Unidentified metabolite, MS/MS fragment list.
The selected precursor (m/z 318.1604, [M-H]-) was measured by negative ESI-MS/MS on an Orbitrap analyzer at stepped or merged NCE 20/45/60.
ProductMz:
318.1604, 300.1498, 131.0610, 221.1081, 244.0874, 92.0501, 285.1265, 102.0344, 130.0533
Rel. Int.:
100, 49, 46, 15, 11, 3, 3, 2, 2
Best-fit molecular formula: C20H21N3O
Molecular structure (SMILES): CC1(C)CC(=O)C2=C(C1)Nc1ccccc1NC2c1ccccn1
